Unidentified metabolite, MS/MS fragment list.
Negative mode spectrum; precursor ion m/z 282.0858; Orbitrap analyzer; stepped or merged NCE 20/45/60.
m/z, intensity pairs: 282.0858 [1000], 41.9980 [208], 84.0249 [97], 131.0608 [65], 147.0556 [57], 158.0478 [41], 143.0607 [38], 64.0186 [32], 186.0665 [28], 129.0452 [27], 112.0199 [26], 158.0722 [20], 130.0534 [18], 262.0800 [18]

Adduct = [M-H]-
Formula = C13H12F3N3O
Groups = amide; pyridine; trifluoromethyl
Smiles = O=C(Cc1c[nH]c2ncccc12)N1CC(C(F)(F)F)C1
